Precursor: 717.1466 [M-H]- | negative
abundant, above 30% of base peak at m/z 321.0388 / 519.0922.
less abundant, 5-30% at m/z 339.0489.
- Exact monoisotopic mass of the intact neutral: 718.1534
- From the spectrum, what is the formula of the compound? C36H30O16
- Degrees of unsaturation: 22
- Structural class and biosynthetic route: Shikimates and Phenylpropanoids > Lignans > Neolignans
- Does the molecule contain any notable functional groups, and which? carboxylic acid; ester; phenol; benzene ring
- Identify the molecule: Salvianolic acid B
- Candidate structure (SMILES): O=C(C=Cc1ccc(O)c2c1C(C(=O)OC(Cc1ccc(O)c(O)c1)C(=O)O)C(c1ccc(O)c(O)c1)O2)OC(Cc1ccc(O)c(O)c1)C(=O)O
- Source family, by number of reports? Lamiaceae
- MS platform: Orbitrap ID-X
- CE: NCE 20%
